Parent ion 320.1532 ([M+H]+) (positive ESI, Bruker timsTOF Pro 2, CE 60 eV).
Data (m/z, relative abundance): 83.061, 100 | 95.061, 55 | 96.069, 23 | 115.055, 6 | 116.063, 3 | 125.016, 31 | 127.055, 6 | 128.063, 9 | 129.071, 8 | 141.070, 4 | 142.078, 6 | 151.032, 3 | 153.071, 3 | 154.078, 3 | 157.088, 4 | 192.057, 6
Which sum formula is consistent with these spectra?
C17H22ClN3O
Suggested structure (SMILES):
Cn1cncc1CNCC1(c2cccc(Cl)c2)CCOCC1
